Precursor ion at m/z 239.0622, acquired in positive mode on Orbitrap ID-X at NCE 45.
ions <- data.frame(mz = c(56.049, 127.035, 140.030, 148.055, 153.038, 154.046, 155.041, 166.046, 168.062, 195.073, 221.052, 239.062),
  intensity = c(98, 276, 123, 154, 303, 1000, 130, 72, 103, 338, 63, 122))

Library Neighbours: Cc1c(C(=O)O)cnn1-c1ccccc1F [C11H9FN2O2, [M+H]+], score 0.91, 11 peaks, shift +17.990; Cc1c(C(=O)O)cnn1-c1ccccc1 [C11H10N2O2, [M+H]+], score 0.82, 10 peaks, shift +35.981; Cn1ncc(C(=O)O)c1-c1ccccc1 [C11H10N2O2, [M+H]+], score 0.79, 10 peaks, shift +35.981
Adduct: [M+H]+
Candidate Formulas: C11H8F2N2O2 (-1.9 ppm), C14H7FN2O (+2.9 ppm), C13H12ClFO (-4.8 ppm); 9 CHNOPSFCl formulas within 5 ppm
Formula: C11H8F2N2O2
Fragments: 221.052 C11H7F2N2O+, 195.073 C10H9F2N2+
Smiles: Cc1c(C(=O)O)cnn1-c1ccc(F)cc1F
